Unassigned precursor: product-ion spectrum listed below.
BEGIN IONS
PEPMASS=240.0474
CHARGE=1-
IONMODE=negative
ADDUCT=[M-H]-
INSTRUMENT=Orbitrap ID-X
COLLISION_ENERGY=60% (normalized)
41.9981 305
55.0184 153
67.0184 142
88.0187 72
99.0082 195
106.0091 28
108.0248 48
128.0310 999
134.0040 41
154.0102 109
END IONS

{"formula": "C11H9F2NO3", "smiles": "O=C(O)C1CC(=O)N(c2ccc(F)c(F)c2)C1", "name": "1-(3,4-difluorophenyl)-5-oxopyrrolidine-3-carboxylic acid"}
